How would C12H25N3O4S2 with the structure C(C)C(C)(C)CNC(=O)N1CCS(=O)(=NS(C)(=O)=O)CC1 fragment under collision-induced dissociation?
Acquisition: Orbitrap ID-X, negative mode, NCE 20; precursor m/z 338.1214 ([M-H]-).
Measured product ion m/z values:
strong (>30%): 93.9963 211.0209 [C5H11N2O3S2-]
medium (5-30%): 140.9555 [CH3NO3S2-] 338.1210 [C12H24N3O4S2-]
weak (<5%): 78.9854 [CH3O2S-] 141.9632 [CH4NO3S2-]
